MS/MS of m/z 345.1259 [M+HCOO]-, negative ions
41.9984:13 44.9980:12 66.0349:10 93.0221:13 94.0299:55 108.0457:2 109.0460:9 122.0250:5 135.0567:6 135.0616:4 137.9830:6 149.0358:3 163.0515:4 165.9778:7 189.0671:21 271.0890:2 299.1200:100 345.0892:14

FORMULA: C17H17FN2O2
FRAGMENTS: 299.1200 C17H16FN2O2-, 189.0671 C10H9N2O2-, 94.0299 C5H4NO-
SMILES: c1(F)ccc(CC2CCN(C(=O)c3cc[nH]c(=O)c3)C2)cc1
INSTRUMENT: Orbitrap ID-X, MSn scans merged into one pseudo-MS2
COLLISION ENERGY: NCE 20/30/40/60 merged
